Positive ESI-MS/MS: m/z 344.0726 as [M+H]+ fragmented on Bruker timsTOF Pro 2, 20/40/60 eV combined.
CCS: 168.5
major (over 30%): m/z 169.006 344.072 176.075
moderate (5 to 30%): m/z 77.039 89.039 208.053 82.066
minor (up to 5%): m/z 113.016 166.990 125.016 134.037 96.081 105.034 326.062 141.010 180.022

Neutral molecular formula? C15H18ClNO4S
Substance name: 3-chloro-2-{[cyclopropyl(1,1-dioxo-1lambda6-thiolan-3-yl)amino]methyl}benzoic acid
Report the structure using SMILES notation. C1CS(=O)(=O)CC1N(Cc1c(Cl)cccc1C(=O)O)C1CC1
